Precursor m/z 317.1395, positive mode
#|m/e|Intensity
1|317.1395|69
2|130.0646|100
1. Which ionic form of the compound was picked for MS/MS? [M+H]+
2. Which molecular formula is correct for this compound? C19H16N4O
3. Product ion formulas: 130.0646 C9H8N+
4. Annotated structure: O=C(Cn1ccc2ccccc21)Nc1ccc(-c2ccn[nH]2)cc1
5. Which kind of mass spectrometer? Orbitrap ID-X
6. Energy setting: NCE 15
